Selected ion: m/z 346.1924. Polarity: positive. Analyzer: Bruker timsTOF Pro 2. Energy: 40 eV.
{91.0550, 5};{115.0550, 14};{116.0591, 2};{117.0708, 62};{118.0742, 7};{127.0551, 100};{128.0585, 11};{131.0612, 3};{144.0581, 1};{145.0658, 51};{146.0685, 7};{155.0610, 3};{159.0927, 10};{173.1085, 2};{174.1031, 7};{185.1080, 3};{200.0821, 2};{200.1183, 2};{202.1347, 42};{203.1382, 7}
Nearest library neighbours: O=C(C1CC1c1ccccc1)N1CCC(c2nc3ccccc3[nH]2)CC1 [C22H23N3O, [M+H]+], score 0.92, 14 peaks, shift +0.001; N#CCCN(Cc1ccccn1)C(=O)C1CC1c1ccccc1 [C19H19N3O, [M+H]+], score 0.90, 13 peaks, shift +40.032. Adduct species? [M+H]+. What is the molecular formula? C22H23N3O. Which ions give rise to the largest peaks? 202.1347 C12H16N3+; 174.1031 C10H12N3+; 159.0927 C10H11N2+; 145.0658 C10H9O+; 127.0551 C10H7+; 117.0708 C9H9+; 115.0550 C9H7+; 91.0550 C7H7+. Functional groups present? amide, aniline nitrogen, nitrile, benzene ring. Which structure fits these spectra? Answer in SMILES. N#Cc1ccccc1N1CCCN(C(=O)C2CC2c2ccccc2)CC1. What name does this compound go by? 2-[4-(2-phenylcyclopropanecarbonyl)-1,4-diazepan-1-yl]benzonitrile.
